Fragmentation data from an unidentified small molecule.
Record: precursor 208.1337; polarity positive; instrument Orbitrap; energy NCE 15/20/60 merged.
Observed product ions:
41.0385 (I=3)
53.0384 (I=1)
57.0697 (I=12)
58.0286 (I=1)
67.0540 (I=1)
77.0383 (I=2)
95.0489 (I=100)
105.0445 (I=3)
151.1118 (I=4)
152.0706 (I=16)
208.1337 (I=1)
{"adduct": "[M+H]+", "neutral_mass": "207.1259", "precursor_ion": "C12H18NO2+", "fragments": "152.0706 C8H10NO2+; 95.0489 C6H7O+; 57.0697 C4H9+", "diagnostic_ions": "77.0383 = phenyl, 57.0697 = butyl cation", "formula": "C12H17NO2", "rdbe": "5", "class": "Phenyl methylcarbamates", "groups": "carbamate; benzene ring", "name": "Fenobucarb", "smiles": "CCC(C)c1ccccc1OC(=O)NC"}
